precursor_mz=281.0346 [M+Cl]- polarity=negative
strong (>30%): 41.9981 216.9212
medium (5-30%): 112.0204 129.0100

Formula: C9H11FN2O5
Diagnostic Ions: 41.9981 = cyanate
Rdbe: 5
Class: Nucleosides, nucleotides, and analogues > Pyrimidine nucleosides > Pyrimidine 2-deoxyribonucleosides
Name: floxuridine
Smiles: O=c1[nH]c(=O)n(C2CC(O)C(CO)O2)cc1F
Instrument: Orbitrap ID-X
Collision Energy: NCE 60
